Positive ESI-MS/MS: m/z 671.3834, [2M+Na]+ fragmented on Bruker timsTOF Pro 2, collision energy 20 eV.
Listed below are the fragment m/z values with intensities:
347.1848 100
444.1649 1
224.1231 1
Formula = C16H25FN4O2
